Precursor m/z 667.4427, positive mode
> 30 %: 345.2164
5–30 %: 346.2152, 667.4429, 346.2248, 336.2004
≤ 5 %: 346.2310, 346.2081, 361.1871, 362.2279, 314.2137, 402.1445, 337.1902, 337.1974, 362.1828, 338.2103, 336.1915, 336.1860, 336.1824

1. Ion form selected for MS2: [2M+Na]+
2. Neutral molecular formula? C18H30N2O3
3. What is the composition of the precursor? C36H60N4NaO6+
4. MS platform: Bruker timsTOF Pro 2
5. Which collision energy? 20 eV
6. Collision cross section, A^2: 256.9
